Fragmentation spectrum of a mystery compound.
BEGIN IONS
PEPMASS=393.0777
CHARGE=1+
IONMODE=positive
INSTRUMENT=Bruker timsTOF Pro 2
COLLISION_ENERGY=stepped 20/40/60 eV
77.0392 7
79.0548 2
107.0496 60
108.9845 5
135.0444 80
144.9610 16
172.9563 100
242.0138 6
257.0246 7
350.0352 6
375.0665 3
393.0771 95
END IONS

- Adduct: [M+H]+
- Monoisotopic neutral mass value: 392.0694
- What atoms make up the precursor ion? C19H19Cl2N2O3+
- Interpret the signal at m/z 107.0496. C7H7O+
- Suggest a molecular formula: C19H18Cl2N2O3
- Functional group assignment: carboxylic acid; amide; tertiary amine; benzene ring; piperazine; aryl chloride
- SMILES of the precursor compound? O=C(O)c1ccc(CN2CCN(C(=O)c3c(Cl)cccc3Cl)CC2)cc1
